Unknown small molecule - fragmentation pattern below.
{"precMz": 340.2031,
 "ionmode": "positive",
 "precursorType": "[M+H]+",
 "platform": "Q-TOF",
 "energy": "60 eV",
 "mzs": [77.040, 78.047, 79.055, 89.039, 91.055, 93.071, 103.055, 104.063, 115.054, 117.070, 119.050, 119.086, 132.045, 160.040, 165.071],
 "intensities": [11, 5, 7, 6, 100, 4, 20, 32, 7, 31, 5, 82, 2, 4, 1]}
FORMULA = C20H25N3O2
SMILES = CCNC(=O)c1cccc(CNC(=O)NCc2ccc(CC)cc2)c1
